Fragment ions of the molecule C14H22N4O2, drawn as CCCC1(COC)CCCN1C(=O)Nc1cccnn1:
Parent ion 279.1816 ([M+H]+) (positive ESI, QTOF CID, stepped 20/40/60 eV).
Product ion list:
DOMINANT (> 30 %): 158.155, 184.134 | INTERMEDIATE (5–30 %): 82.066, 96.081, 102.056, 109.102, 110.098, 122.036, 124.113, 126.128, 128.071, 152.108, 279.183 | MINOR (≤ 5 %): 67.055, 79.055, 81.071, 84.082, 96.056, 97.089, 142.087
Collision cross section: 162.4
